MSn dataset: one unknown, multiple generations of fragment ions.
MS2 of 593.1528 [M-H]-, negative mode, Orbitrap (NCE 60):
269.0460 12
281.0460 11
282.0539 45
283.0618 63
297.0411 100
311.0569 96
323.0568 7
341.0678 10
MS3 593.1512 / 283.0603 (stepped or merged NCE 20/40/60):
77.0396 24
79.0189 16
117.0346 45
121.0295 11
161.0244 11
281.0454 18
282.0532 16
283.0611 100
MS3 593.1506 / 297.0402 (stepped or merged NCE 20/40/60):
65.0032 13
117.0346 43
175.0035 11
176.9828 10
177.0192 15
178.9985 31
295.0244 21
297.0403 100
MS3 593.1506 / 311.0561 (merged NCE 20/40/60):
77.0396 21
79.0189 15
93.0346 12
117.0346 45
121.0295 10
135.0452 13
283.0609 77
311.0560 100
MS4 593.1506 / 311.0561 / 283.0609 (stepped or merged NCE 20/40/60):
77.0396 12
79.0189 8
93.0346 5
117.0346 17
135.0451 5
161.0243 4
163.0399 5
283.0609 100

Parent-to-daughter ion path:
C27H29O15-, minus C11H18O10 gives C16H11O5-
C27H29O15-, minus C11H20O9 gives C16H9O6-
C27H29O15-, minus C10H18O9 gives C17H11O6-, minus CO gives C16H11O5-
Formula	C27H30O15
Class	Phenylpropanoids and polyketides / Flavonoids
Np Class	Shikimates and Phenylpropanoids > Flavonoids > Flavones
Smiles	c1(=O)cc(-c2ccc(O)cc2)oc2cc(OC3OC(CO)C(O)C(O)C3O)c(C3OC(CO)C(O)C(O)C3O)c(O)c12
Name	Saponarin
Reported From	Plagiomnium cuspidatum, Hordeum vulgare, Bryonia dioica, Bryonia alba
